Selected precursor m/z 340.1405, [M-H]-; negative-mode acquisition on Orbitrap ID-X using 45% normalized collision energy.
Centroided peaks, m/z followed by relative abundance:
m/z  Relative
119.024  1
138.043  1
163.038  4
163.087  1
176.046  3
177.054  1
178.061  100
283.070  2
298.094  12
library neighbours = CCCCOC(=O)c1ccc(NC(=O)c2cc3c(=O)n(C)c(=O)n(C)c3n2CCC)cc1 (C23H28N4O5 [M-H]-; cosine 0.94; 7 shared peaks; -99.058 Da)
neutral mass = 341.1488
candidate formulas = C16H23NO7 (+1.0 ppm), C13H24FNO8 (-2.4 ppm), C17H19N5O3 (-3.0 ppm), C7H20ClF4N9 (+3.4 ppm); 23 CHNOPSFCl formulas within 5 ppm
formula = C17H19N5O3
fragments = 298.094 C14H12N5O3-; 178.061 C8H8N3O2-
smiles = CCCn1c(C(=O)Nc2cccnc2)cc2c(=O)n(C)c(=O)n(C)c21
name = 1,3-dimethyl-2,4-dioxo-7-propyl-N-(pyridin-3-yl)-2,3,4,7-tetrahydro-1H-pyrrolo[2,3-d]pyrimidine-6-carboxamide
